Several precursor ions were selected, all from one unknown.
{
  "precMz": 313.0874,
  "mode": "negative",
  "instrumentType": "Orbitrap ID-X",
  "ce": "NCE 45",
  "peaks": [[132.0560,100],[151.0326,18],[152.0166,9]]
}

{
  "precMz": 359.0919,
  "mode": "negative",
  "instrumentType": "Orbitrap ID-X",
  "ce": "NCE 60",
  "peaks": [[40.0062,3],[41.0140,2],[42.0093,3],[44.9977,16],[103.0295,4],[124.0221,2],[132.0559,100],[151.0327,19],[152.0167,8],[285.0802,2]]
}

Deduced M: 314.0947 from 313.0874 as [M-H]-, 314.0937 from 359.0919 as [M+HCOO]-.
Question: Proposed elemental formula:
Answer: C14H14N6OS
Question: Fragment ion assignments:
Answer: from the [M+HCOO]- precursor, 152.0167 C7H6NOS-
Question: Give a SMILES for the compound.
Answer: N(Cc1ccccn1)C(=O)c1c(-n2cnnn2)sc(C)c1C
